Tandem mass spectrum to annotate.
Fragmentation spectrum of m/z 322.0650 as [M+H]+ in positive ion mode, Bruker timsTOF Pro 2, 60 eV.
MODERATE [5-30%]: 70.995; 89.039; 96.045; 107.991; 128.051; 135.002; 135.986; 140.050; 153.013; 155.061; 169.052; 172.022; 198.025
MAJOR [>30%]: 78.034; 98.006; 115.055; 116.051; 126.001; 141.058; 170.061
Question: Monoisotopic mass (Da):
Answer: 321.0572
Question: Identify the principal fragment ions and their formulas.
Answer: 170.061 C11H8NO+; 141.058 C10H7N+; 78.034 C5H4N+
Question: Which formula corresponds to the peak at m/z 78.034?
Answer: C5H4N+
Question: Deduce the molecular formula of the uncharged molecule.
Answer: C17H11N3O2S
Question: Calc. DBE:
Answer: 14
Question: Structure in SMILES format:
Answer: c1cccnc1Oc1cccc(Oc2ncnc3ccsc23)c1
